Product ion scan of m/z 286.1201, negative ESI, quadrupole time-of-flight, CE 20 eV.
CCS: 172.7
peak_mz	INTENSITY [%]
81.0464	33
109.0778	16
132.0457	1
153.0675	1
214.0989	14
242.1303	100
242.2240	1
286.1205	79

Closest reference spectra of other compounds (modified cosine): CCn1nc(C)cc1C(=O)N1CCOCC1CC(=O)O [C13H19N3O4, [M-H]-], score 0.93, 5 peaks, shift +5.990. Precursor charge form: [M-H]-. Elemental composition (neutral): C15H17N3O3. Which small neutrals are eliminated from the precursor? CO2 (carbon dioxide) to 242.1303. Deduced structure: CCn1nc(C)cc1C(=O)Nc1ccc(C)cc1C(=O)O.
